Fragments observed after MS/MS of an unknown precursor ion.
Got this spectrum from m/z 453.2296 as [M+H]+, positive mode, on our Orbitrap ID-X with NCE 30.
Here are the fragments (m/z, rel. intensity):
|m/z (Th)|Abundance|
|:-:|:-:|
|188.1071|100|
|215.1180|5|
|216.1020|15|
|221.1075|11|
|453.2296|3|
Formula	C28H28N4O2
Smiles	CC(C)C(C(=O)NC(Cc1ccccc1)c1nc2ccccc2[nH]1)N1Cc2ccccc2C1=O
